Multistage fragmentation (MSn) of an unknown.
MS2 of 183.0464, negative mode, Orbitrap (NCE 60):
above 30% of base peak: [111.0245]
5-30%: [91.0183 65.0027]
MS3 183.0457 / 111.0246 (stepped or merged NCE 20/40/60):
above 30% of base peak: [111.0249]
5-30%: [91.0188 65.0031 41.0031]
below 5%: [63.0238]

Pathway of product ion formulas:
C9H8FO3-, minus C3H4O2 gives C6H4FO-
1. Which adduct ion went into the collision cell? [M-H]-
2. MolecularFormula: C9H9FO3
3. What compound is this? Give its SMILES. CC(Oc1ccccc1F)C(=O)O
4. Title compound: 2-(2-fluorophenoxy)propanoic acid
